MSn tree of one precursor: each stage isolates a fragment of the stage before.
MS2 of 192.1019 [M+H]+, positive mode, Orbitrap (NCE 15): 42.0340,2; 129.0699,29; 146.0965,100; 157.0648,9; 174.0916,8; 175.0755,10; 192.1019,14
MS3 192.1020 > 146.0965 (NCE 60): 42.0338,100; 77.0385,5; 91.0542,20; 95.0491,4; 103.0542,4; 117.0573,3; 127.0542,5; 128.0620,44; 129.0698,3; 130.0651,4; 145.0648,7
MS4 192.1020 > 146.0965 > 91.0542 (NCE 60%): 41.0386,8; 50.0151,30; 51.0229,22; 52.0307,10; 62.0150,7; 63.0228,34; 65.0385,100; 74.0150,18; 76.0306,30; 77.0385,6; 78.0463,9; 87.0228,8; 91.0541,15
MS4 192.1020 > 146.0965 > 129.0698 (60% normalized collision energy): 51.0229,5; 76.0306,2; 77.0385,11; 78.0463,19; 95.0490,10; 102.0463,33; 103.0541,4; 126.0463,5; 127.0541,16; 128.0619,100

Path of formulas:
C11H14NO2+ -(CH2O2)-> C10H12N+ -(C3H5N)-> C7H7+
C11H14NO2+ -(CH2O2)-> C10H12N+ -(H3N)-> C10H9+
{"formula": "C11H13NO2", "name": "1-amino-3-phenylcyclobutane-1-carboxylic acid", "smiles": "NC1(C(=O)O)CC(c2ccccc2)C1"}
